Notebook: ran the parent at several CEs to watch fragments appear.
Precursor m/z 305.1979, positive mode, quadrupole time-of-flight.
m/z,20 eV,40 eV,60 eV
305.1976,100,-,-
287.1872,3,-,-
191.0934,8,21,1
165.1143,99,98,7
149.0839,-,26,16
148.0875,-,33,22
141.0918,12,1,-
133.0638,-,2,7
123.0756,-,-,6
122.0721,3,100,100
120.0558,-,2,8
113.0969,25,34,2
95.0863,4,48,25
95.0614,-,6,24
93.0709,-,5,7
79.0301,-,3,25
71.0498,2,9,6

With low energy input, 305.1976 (C16H25N4O2+) is the prominent product ion; with high energy input, 122.0721 (C6H8N3+) is.
{"adduct": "[M+H]+", "fragments": "191.0934 C9H11N4O+, 165.1143 C8H13N4+, 149.0839 C7H9N4+, 148.0875 C8H10N3+, 141.0918 C8H13O2+, 122.0721 C6H8N3+, 113.0969 C7H13O+, 95.0863 C7H11+", "formula": "C16H24N4O2", "smiles": "C1(C(=O)N2CCN(c3cnccn3)CC2)CCCOC1CC", "name": "2-[4-(2-ethyloxane-3-carbonyl)piperazin-1-yl]pyrazine"}
